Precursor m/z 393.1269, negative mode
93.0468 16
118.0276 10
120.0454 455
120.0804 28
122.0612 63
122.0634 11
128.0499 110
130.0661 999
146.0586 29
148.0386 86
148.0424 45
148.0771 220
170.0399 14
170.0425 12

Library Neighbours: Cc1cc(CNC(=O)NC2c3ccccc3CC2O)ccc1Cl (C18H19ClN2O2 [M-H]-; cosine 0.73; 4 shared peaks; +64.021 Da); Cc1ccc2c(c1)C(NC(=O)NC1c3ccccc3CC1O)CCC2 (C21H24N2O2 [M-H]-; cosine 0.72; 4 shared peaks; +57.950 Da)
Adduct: [M+HCOO]-
Candidate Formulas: C18H18F2N2O3 (+0.4 ppm), C9H23F2N6O2PS (-6.3 ppm), C10H19F3N4O6 (+8.7 ppm); 84 CHNOPSFCl formulas within 10 ppm
Formula: C18H18F2N2O3
Fragments: 148.0771 C9H10NO-, 148.0386 C8H6NO2-, 130.0661 C9H8N-, 128.0499 C9H6N-, 122.0612 C7H8NO-, 120.0454 C7H6NO-
Smiles: O=C(NCc1cccc(OC(F)F)c1)NC1c2ccccc2CC1O
Instrument: Bruker timsTOF Pro 2
Collision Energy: 60 eV
Ccs: 189.1
